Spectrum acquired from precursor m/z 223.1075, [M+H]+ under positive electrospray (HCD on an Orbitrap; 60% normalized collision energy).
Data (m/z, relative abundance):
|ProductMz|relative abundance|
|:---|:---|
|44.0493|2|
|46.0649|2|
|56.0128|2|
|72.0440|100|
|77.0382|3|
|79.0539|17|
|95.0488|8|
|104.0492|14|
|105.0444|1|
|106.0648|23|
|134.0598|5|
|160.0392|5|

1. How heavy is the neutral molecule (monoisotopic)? 222.1004
2. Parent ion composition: C11H15N2O3+
3. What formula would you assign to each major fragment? 160.0392 C9H6NO2+; 134.0598 C8H8NO+; 106.0648 C7H8N+; 104.0492 C7H6N+; 95.0488 C6H7O+; 79.0539 C6H7+; 72.0440 C3H6NO+
4. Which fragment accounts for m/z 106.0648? C7H8N+
5. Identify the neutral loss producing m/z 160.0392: C2H9NO
6. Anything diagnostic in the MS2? 77.0382 = phenyl
7. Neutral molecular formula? C11H14N2O3
8. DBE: 6
9. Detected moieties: carboxylic acid; urea; benzene ring
10. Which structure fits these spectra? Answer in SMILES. Cc1ccc(NC(=O)N(C)C)c(C(=O)O)c1
